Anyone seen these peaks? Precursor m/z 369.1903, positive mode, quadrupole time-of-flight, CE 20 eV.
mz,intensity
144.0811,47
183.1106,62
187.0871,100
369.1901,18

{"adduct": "[M+H]+", "formula": "C18H23F3N4O", "smiles": "CC1CN(C(=O)NCCc2cc3ccccc3[nH]2)CCN1CC(F)(F)F", "name": "N-[2-(1H-indol-2-yl)ethyl]-3-methyl-4-(2,2,2-trifluoroethyl)piperazine-1-carboxamide"}
